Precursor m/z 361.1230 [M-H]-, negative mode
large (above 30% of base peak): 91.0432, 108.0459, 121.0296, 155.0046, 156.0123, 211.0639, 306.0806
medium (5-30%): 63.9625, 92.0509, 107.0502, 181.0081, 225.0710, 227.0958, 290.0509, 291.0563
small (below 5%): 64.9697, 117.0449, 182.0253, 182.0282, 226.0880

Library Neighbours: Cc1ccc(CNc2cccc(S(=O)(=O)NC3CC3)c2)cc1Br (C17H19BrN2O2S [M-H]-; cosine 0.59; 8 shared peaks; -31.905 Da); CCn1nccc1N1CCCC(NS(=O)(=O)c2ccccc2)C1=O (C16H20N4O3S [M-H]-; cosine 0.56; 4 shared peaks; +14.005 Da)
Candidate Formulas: C18H22N2O4S (+0.7 ppm), C17H25F2O2PS (+6.0 ppm), C12H27ClN2O6S (+6.7 ppm); 102 CHNOPSFCl formulas within 10 ppm
Formula: C18H22N2O4S
Fragments: 156.0123 C6H6NO2S-, 155.0046 C6H5NO2S-, 91.0432 C6H5N-
Smiles: COc1ccc(OC)cc1CNc1cccc(S(=O)(=O)NC2CC2)c1
Instrument: Bruker timsTOF Pro 2
Collision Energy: 40 eV
Ccs: 184.4
